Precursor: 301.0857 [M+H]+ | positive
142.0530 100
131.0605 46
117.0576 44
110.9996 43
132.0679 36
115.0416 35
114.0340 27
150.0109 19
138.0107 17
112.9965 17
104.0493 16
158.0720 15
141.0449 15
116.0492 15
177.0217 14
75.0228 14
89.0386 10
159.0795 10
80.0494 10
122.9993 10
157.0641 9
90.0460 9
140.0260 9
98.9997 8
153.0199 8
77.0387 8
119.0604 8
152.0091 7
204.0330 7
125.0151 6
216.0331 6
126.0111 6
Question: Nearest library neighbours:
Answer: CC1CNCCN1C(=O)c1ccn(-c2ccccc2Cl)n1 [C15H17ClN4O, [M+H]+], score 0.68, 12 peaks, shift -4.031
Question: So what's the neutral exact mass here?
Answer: 300.0778
Question: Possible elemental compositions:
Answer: C7H15Cl2FN8 (+1.2 ppm), C15H13ClN4O (+2.1 ppm), C13H12N6OS (-3.0 ppm), C9H14F2N2O7 (+5.1 ppm); 59 CHNOPSFCl formulas within 10 ppm
Question: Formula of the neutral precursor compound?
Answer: C15H13ClN4O
Question: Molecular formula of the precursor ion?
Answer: C15H14ClN4O+
Question: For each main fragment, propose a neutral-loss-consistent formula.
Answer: 177.0217 C9H6ClN2+, 158.0720 C9H8N3+, 142.0530 C9H6N2+, 141.0449 C9H5N2+, 110.9996 C6H4Cl+
Question: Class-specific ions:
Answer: 125.0151 = chlorobenzyl, 77.0387 = phenyl
Question: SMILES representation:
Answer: N#CC1(CC(=O)Nc2ccn(-c3ccccc3Cl)n2)CC1
Question: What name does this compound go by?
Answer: N-[1-(2-chlorophenyl)-1H-pyrazol-3-yl]-2-(1-cyanocyclopropyl)acetamide
Question: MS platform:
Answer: Bruker timsTOF Pro 2
Question: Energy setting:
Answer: 60 eV
Question: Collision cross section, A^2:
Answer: 168.7
